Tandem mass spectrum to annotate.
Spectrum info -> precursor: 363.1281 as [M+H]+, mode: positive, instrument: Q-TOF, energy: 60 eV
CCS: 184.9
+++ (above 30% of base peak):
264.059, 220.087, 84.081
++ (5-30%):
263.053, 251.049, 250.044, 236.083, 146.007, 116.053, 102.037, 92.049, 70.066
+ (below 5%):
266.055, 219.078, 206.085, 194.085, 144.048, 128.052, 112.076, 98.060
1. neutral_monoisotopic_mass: 362.1201
2. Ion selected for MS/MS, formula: C20H19N4OS+
3. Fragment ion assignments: 264.059 C15H10N3S+, 250.044 C14H8N3S+, 220.087 C14H10N3+, 116.053 C5H10NS+, 84.081 C5H10N+
4. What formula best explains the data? C20H18N4OS
5. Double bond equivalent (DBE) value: 14
6. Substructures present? amide, thioether, benzene ring, pyrrolidine, imidazole, pyrimidine
7. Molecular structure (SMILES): O=C(CSc1nc2ccccc2c2nc3ccccc3n12)N1CCCC1
